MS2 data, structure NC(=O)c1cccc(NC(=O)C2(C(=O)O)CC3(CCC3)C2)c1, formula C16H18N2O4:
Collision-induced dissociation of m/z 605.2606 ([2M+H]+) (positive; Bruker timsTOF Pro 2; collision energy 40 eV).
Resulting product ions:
```text
137.071/100 [C7H9N2O+]
200.035/36 [C11H6NO3+]
268.098/28 [C16H14NO3+]
121.065/3 [C8H9O+]
94.066/2 [C6H8N+]
231.152/2
```
CCS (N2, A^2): 245.3
